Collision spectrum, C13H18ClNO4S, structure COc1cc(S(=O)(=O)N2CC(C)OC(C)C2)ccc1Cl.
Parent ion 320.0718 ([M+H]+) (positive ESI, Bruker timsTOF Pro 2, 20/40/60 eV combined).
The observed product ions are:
Dominant [> 30 %]	70.065 [C4H8N+] 77.039 [C6H5+] 98.097 [C6H12N+] 111.000 [C6H4Cl+] 115.100 [C6H13NO+] 125.987 141.011 [C7H6ClO+] 157.006 188.978 [C7H6ClO2S+] 204.973 [C7H6ClO3S+] 320.072 [C13H19ClNO4S+]
Intermediate [5–30 %]	71.073 [C4H9N+] 114.091 [C6H12NO+]
